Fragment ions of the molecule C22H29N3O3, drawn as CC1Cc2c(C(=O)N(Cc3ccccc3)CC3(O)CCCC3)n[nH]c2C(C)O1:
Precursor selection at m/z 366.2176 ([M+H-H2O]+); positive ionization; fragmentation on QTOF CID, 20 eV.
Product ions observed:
91.0544:12 129.0700:3 171.1175:14 177.0664:4 179.0822:25 188.1443:10 196.1088:16 243.1497:3 274.1553:6 286.1554:30 366.2182:100
CCS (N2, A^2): 192.4
